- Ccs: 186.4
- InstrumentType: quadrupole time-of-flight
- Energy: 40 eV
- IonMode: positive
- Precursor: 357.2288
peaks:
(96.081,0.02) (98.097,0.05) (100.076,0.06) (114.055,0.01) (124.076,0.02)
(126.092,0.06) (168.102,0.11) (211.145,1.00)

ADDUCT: [M+H]+
FORMULA: C20H28N4O2
SMILES: Cn1c(CCN2CCCC(C(=O)N3CCOCC3)C2)nc2ccccc21
